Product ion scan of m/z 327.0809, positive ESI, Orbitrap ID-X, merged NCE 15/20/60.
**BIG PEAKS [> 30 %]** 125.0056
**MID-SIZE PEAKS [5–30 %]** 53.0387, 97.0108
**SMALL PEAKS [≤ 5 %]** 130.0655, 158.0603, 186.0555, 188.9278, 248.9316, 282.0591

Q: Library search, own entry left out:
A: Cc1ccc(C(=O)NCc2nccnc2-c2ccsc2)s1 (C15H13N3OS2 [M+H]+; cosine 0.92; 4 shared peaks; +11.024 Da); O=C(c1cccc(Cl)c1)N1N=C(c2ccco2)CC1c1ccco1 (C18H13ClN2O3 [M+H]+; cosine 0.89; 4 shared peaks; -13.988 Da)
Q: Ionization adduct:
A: [M+H-H2O]+
Q: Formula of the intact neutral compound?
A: C17H16N2O4S
Q: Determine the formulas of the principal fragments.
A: 158.0603 C10H8NO+, 130.0655 C9H8N+, 125.0056 C6H5OS+, 97.0108 C5H5S+
Q: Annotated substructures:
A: amide, lactam, ketone, alcohol, benzene ring, thiophene
Q: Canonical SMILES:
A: Cc1ccc(C(=O)CC2(O)C(=O)N(CC(N)=O)c3ccccc32)s1
